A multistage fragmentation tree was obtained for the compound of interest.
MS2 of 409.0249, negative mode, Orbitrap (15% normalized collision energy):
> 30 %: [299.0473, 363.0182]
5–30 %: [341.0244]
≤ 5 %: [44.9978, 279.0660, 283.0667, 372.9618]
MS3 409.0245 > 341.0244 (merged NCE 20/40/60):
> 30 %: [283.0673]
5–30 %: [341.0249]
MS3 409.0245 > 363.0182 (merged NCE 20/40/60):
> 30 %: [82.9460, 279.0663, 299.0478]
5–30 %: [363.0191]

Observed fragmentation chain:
C13H21Cl4N2O4- -(CH2O2)-> C12H19Cl4N2O2-
Question: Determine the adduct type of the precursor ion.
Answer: [M+HCOO]-
Question: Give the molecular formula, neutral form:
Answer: C12H20Cl4N2O2
Question: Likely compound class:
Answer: Carboxylic acids and derivatives / Carboxylic acid derivatives
Question: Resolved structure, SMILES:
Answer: O=C(NCCCCCCCCNC(=O)C(Cl)Cl)C(Cl)Cl
